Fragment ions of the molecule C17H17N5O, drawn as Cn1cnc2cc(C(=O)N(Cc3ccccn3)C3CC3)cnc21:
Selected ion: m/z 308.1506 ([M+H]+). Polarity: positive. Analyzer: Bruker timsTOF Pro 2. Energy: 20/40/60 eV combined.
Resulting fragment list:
big peaks: 132.0560 160.0510 | mid-size peaks: 91.0296 105.0449 308.1500
Collision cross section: 173.5
